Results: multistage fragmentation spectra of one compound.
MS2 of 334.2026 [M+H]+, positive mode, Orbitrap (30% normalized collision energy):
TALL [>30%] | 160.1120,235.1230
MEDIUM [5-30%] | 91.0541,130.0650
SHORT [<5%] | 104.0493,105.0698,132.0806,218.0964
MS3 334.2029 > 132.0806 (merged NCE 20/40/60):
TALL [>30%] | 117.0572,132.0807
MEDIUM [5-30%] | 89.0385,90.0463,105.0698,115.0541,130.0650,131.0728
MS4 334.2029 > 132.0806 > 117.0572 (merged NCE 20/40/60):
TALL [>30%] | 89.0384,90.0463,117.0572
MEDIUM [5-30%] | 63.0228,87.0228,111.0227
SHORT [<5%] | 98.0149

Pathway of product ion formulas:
C20H24N5+ -(C11H14N4)-> C9H10N+ -(CH3)-> C8H7N+
{"formula": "C20H23N5", "smiles": "CCC(C)(N=Cc1ccccc1)c1nnnn1-c1c(C)cccc1C"}
